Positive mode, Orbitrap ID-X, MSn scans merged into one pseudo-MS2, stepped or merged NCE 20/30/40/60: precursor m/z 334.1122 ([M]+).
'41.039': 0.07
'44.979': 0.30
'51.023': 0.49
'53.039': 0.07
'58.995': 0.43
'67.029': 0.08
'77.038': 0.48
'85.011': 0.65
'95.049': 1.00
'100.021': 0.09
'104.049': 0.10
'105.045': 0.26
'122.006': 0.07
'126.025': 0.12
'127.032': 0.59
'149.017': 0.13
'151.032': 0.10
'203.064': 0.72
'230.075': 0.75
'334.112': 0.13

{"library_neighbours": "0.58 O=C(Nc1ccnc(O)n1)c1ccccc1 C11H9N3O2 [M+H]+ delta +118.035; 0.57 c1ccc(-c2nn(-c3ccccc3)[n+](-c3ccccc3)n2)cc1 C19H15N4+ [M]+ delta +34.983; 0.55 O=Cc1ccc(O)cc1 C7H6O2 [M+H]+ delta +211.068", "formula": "C18H16N5S+", "diagnostic_ions": "77.038 = phenyl", "class": "Organoheterocyclic compounds > Azoles > Tetrazoles", "smiles": "Cc1nc(-[n+]2nc(-c3ccccc3)nn2-c2ccccc2)sc1C", "name": "Thiazolyl Blue cation"}
